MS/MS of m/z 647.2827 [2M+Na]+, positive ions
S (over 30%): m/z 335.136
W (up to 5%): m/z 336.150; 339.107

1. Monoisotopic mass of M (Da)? 312.1474
2. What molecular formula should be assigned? C18H20N2O3
3. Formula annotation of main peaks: 335.136 C18H20N2NaO3+
4. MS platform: Bruker timsTOF Pro 2
5. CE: 20 eV
6. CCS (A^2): 244.0
